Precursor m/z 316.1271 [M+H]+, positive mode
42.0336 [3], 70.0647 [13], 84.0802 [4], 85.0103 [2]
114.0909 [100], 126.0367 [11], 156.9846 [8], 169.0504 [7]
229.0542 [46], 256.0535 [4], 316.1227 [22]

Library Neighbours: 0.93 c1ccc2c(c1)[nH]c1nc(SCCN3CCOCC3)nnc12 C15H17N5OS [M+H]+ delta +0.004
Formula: C14H16F3N3O2
Precursor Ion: C14H17F3N3O2+
Smiles: O=C(CNC(=O)c1cccc(C(F)(F)F)c1)NC1CCNC1
Instrument: Orbitrap ID-X
Collision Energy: NCE 20/30/60 merged
